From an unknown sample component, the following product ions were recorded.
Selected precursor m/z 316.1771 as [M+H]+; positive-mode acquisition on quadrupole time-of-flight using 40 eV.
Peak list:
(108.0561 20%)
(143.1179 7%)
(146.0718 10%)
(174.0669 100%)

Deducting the [M+H]+ adduct from the precursor gives 316.1771 - 1.0073 = 315.1698 Da.
Candidates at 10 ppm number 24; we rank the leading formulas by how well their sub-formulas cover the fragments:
C16H21N5O2 +0.9 ppm, 100%
C14H20F3N5 +8.7 ppm, 100%
C11H22ClN9 +3.7 ppm, 93%
Spectrum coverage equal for C16H21N5O2 and C14H20F3N5. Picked C16H21N5O2, +0.9 ppm, RDBE 9.
Fragment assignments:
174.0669 C9H8N3O+, loss of C7H14N2O
146.0718 C8H8N3+, loss of C8H14N2O2
143.1179 C7H15N2O+, loss of C9H7N3O
Product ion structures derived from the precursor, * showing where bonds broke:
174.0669 *C(=O)c1c(C)nc2ccnn2c1C
146.0718 *c1c(C)nc2ccnn2c1C
143.1179 *N1CC2OCCN(C)C2C1
What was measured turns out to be Cc1nc2ccnn2c(C)c1C(=O)N1CC2OCCN(C)C2C1, i.e. C16H21N5O2.
